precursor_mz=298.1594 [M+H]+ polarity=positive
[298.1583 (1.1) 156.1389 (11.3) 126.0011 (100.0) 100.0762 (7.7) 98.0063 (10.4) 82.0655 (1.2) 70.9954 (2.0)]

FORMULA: C14H23N3O2S
DIAGNOSTIC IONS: 100.0762 = methylene-morpholinium
SMILES: Cc1ncsc1C(=O)NCC1CN(CC(C)C)CCO1
INSTRUMENT: Bruker timsTOF Pro 2
COLLISION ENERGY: 40 eV
CCS: 174.6
